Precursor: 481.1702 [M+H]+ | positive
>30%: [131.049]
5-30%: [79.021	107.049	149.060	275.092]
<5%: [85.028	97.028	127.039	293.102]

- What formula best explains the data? C23H28O11
- Looking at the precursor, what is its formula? C23H29O11+
- Major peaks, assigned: 275.092 C15H15O5+, 149.060 C9H9O2+, 131.049 C9H7O+, 107.049 C7H7O+, 97.028 C5H5O2+
- What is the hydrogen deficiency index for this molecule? 10
- Which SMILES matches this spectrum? COC(=O)C1=CC(O)C(O)C(OC2OC(COC(=O)C=Cc3ccccc3)C(O)C(O)C2O)C1
- Instrument: Orbitrap ID-X
- Collision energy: 30% (normalized)
